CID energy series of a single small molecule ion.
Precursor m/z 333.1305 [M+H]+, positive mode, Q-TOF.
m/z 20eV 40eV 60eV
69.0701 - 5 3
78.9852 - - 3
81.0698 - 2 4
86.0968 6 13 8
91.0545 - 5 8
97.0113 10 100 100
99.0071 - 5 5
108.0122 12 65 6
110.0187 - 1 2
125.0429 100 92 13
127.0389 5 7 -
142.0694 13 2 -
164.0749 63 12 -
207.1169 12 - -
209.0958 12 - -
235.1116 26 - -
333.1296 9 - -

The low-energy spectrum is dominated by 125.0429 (C7H9S+), the high-energy spectrum by 97.0113 (C5H5S+).
Main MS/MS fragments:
235.1116 C9H19N2O3S+, 209.0958 C7H17N2O3S+, 207.1169 C8H19N2O2S+, 164.0749 C6H14NO2S+, 142.0694 C7H12NS+, 125.0429 C7H9S+, 108.0122 C2H6NO2S+, 97.0113 C5H5S+
Give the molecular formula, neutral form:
C14H24N2O3S2
Compound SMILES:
CCC(C)C(NS(C)(=O)=O)C(=O)NC(C)Cc1cccs1
Which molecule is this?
2-methanesulfonamido-3-methyl-N-[1-(thiophen-2-yl)propan-2-yl]pentanamide
